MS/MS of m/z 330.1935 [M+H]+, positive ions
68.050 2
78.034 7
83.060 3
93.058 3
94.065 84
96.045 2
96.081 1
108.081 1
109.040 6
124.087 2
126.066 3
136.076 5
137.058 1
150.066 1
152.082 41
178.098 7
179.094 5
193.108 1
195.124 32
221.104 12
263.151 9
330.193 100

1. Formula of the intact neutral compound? C17H23N5O2
2. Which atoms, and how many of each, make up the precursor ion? C17H24N5O2+
3. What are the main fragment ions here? 195.124 C9H15N4O+; 152.082 C7H10N3O+; 94.065 C6H8N+
4. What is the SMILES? COc1ccnc(N2CCN(C(=O)CC(C)n3cccc3)CC2)n1
5. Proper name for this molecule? 1-[4-(4-methoxypyrimidin-2-yl)piperazin-1-yl]-3-(1H-pyrrol-1-yl)butan-1-one
6. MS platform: Bruker timsTOF Pro 2
7. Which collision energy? stepped 20/40/60 eV
8. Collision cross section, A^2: 172.9
